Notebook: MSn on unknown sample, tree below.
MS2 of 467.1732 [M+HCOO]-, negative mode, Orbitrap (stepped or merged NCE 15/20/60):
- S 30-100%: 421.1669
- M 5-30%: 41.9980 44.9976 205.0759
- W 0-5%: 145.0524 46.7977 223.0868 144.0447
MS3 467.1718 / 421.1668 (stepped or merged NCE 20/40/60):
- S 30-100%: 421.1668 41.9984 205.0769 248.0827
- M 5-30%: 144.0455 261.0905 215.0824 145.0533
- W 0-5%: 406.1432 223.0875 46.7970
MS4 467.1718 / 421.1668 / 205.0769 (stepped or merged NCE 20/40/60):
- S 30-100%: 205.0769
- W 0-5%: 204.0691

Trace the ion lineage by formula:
C27H23N4O4-, minus CH2O2 gives C26H21N4O2-, minus C12H12N2O2 gives C14H9N2-
Elemental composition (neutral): C26H22N4O2
Give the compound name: N-[2-(5-METHOXY-1H-INDOL-3-YL)ETHYL]-2-(PYRIDIN-2-YL)QUINOLINE-4-CARBOXAMIDE
Top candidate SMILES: COc1ccc2[nH]cc(CCNC(=O)c3cc(-c4ccccn4)nc4ccccc34)c2c1
